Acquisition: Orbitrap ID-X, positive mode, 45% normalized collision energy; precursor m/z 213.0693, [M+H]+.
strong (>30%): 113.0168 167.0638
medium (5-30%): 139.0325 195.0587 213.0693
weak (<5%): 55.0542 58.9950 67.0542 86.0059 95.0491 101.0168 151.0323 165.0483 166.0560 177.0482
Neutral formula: C9H12N2O2S. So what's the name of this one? 1-(1,3-thiazol-2-yl)piperidine-4-carboxylic Acid. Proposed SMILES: O=C(O)C1CCN(c2nccs2)CC1.
